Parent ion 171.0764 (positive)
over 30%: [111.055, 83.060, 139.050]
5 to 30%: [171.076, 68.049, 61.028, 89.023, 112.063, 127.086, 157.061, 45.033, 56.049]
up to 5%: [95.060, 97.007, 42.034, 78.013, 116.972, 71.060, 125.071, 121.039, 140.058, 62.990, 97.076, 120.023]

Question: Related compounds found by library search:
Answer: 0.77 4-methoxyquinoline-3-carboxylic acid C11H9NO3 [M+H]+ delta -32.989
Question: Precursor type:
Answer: [M+H]+
Question: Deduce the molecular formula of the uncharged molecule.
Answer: C7H10N2O3
Question: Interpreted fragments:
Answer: 157.061 C6H9N2O3+, 139.050 C6H7N2O2+, 127.086 C6H11N2O+, 112.063 C5H8N2O+, 111.055 C5H7N2O+, 89.023 C3H5O3+, 83.060 C4H7N2+, 61.028 C2H5O2+
Question: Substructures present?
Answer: carboxylic acid, methoxy, pyrazole
Question: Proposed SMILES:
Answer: COC(C(=O)O)c1cnn(C)c1
Question: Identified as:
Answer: 2-methoxy-2-(1-methyl-1H-pyrazol-4-yl)acetic acid
Question: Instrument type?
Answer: Orbitrap ID-X
Question: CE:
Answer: NCE 30%
